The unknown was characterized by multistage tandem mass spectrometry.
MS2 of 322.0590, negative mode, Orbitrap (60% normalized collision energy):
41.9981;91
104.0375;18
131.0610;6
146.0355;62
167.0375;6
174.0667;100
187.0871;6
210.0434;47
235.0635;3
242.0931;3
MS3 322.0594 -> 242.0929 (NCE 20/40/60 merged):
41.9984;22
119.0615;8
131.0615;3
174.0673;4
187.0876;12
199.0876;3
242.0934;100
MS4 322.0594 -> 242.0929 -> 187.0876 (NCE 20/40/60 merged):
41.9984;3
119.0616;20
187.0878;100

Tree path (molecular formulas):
C14H13ClN3O4- -(CHClO2)-> C13H12N3O2- -(C2HNO)-> C11H11N2O-
Adduct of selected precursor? [M-H]-
Assigned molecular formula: C14H14ClN3O4
Resolved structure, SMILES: O=C1NCCN1c1cc(NC(=O)C2(C(=O)O)CC2)ccc1Cl
